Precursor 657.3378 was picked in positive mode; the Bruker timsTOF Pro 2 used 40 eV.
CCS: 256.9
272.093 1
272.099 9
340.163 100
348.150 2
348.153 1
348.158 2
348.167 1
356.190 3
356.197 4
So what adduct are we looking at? [2M+Na]+. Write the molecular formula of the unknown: C17H23N3O3. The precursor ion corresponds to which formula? C34H46N6NaO6+.
